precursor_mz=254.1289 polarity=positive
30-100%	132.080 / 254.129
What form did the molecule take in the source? [M+H]+
Which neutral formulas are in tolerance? C15H15N3O (+0.4 ppm), C7H17ClFN7 (-0.7 ppm), C7H19N5O3S (+3.0 ppm), C12H16FN3O2 (-4.1 ppm)
What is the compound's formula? C15H15N3O
For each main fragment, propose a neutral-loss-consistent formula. 132.080 C9H10N+
Can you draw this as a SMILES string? O=C(NCc1ccc(C2CC2)nc1)c1ccccn1
MS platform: Orbitrap ID-X
Energy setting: NCE 20%
